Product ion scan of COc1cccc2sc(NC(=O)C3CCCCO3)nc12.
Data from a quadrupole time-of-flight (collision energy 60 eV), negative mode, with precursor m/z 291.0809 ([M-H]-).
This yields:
190.992 | 100 <C8H3N2O2S->
162.997 | 91 <C7H3N2OS->
135.986 | 43
108.975 | 8
135.002 | 7 <C6H3N2S->
107.992 | 6
78.035 | 3 <C5H4N->
148.997 | 2
CCS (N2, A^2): 170.2
